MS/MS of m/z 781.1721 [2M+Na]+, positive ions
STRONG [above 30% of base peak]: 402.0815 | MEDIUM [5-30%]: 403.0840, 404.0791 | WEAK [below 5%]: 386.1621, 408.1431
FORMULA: C18H21NO4S2
INSTRUMENT: Bruker timsTOF Pro 2
COLLISION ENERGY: 40 eV
CCS: 268.8
